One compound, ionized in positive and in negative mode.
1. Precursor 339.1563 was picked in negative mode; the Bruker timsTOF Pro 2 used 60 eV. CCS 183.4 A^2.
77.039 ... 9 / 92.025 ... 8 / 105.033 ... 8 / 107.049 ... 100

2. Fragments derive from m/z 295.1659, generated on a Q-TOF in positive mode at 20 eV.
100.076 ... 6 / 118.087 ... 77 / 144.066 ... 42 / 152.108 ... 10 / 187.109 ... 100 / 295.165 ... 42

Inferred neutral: 294.1581 from 339.1563 as [M+HCOO]-, 294.1586 from 295.1659 as [M+H]+
Formula: C15H22N2O4
Fragments: from the [M+HCOO]- precursor, 107.049 C7H7O-; 105.033 C7H5O-; 92.025 C6H4O-; 77.039 C6H5-
Smiles: Cc1ccc(OCCNC(=O)N2CCOC(CO)C2)cc1
